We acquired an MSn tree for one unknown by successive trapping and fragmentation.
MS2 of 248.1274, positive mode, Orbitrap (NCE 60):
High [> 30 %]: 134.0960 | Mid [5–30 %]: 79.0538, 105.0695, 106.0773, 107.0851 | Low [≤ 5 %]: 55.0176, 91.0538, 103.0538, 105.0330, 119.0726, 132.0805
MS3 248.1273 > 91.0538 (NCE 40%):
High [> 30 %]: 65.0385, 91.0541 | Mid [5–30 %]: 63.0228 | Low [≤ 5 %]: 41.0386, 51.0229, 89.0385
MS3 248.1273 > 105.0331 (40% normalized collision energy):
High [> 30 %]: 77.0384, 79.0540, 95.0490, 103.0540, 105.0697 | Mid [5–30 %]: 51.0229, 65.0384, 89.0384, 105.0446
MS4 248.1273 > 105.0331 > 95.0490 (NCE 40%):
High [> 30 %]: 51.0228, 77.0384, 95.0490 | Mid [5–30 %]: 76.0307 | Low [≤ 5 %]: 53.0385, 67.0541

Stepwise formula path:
C14H18NO3+ -(C7H11NO3)-> C7H7+
1. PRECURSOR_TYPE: [M+H]+
2. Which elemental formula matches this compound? C14H17NO3
3. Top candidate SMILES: Cc1ccc(N2CC(C(=O)O)CCC2=O)cc1C
4. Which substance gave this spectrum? 1-(3,4-dimethylphenyl)-6-oxopiperidine-3-carboxylic acid
